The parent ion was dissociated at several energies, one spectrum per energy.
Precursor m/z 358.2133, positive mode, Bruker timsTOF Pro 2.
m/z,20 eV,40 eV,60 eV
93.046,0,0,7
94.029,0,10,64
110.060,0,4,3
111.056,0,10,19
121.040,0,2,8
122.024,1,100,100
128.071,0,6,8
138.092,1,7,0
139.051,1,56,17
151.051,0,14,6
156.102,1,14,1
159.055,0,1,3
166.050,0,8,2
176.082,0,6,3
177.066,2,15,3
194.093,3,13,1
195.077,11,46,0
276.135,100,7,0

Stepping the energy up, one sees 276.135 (C14H18N3O3+) lose its lead to 122.024 (C6H4NO2+).
Precursor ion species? [M+H]+
Annotate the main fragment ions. 276.135 C14H18N3O3+; 194.093 C9H12N3O2+; 177.066 C9H9N2O2+; 151.051 C7H7N2O2+; 139.051 C6H7N2O2+; 122.024 C6H4NO2+; 111.056 C5H7N2O+; 94.029 C5H4NO+
Molecular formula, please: C20H27N3O3
Enter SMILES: O=C(NC1CN(C(=O)c2ccnc(OC3CCCCC3)c2)C1)C1CCC1
